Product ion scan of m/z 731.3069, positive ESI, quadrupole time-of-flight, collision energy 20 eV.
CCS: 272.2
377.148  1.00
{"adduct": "[2M+Na]+", "formula": "C20H22N2O4", "fragments": "377.148 C20H22N2NaO4+", "rdbe": "11"}
